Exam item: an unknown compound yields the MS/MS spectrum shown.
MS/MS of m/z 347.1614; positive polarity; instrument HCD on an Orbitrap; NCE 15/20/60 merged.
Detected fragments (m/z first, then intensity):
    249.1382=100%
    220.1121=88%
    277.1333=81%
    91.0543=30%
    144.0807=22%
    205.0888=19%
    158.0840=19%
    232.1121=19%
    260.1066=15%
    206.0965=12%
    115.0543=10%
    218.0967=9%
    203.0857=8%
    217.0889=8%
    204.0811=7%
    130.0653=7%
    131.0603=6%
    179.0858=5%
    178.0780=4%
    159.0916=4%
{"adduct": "[M+H]+", "fragments": "277.1333 C18H17N2O+, 249.1382 C17H17N2+, 91.0543 C7H7+", "diagnostic_ions": "130.0653 = indolylmethyl (quinolinium), 91.0543 = benzyl/tropylium", "formula": "C19H18N6O", "groups": "amide; benzene ring; indole", "smiles": "O=C(NCCc1c[nH]c2ccccc12)C(c1ccccc1)n1cnnn1", "name": "EiM08-18158"}
